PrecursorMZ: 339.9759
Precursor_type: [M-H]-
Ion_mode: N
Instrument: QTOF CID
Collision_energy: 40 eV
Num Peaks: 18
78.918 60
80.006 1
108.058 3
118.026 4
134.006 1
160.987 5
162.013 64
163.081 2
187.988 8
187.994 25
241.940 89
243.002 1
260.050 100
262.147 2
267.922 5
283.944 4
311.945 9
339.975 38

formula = C12H12BrN3O2S
smiles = O=C(Nc1cc(-c2ccc(Br)s2)n[nH]1)C1CCCO1
name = N-[3-(5-bromothiophen-2-yl)-1H-pyrazol-5-yl]oxolane-2-carboxamide
